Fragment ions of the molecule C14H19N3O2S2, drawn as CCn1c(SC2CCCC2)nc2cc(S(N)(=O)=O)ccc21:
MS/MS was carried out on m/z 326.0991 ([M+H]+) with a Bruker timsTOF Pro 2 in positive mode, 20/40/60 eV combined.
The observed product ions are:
258.0369 [100], 150.0253 [37],
230.0055 [33], 326.0996 [18],
260.0330 [10], 178.0565 [8],
149.0175 [6], 232.0009 [3],
152.0224 [2], 177.0483 [2]
Ion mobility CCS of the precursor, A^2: 179.5
